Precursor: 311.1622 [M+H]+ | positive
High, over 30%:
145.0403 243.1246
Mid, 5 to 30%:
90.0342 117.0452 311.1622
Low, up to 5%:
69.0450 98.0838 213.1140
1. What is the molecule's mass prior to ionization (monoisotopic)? 310.1542
2. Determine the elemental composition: C16H18N6O
3. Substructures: amide; tertiary amine; benzene ring; piperazine; imidazole; pyrazole
4. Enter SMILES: CN1CCN(C(=O)c2ccc3[nH]ncc3c2)CC1c1ncc[nH]1
5. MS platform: Bruker timsTOF Pro 2
6. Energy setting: 20/40/60 eV combined
7. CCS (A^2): 174.2
